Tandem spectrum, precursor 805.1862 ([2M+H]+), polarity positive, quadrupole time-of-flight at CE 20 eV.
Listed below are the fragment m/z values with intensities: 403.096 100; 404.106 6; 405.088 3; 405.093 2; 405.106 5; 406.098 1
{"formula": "C19H18N2O6S"}
